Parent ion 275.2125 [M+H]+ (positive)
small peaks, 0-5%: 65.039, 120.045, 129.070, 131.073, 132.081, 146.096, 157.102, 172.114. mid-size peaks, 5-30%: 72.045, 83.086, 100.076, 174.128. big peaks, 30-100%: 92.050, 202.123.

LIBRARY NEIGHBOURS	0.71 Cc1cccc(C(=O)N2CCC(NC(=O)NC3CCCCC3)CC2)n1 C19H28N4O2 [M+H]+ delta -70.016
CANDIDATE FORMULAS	C17H26N2O (+2.6 ppm), C16H31ClO (-4.1 ppm), C10H23FN8 (+8.2 ppm); 6 CHNOPSFCl formulas within 10 ppm
FORMULA	C17H26N2O
NEUTRAL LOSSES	C4H11N (diethylamine) to 202.123
SMILES	CCN(CC)C(=O)c1cccc(NC2CCCCC2)c1
INSTRUMENT	Bruker timsTOF Pro 2
COLLISION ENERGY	40 eV
CCS	173.0
